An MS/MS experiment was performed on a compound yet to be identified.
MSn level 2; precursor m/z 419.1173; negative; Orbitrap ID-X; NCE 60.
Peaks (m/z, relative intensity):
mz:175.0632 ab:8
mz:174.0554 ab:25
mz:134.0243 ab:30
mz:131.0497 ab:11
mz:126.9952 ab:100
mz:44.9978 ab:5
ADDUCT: [M-H]-
NEUTRAL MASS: 420.1241
PRECURSOR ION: C24H20ClN2O3-
FRAGMENTS: 174.0554 C10H8NO2-, 134.0243 C7H4NO2-, 126.9952 C6H4ClO-
FORMULA: C24H21ClN2O3
RDBE: 15
GROUPS: amide; nitrile; benzene ring; aryl chloride
SMILES: CC(C)(Oc1ccc(Cl)cc1)C(=O)Nc1ccc(OCc2ccc(C#N)cc2)cc1
NAME: AMPK activator 4
